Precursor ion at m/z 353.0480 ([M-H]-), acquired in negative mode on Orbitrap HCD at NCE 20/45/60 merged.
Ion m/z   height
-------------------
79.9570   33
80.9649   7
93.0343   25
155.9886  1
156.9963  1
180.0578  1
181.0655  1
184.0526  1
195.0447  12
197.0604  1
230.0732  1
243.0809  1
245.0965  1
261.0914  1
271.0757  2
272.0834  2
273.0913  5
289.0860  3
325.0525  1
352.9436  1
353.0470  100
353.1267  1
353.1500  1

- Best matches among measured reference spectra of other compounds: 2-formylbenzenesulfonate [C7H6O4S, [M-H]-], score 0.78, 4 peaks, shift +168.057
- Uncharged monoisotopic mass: 354.0562
- What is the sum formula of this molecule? C19H14O5S
- Key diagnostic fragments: 79.9570 = SO3 radical anion
- Structure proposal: O=C1C=CC(=C(c2ccc(O)cc2)c2ccccc2S(=O)(=O)O)C=C1
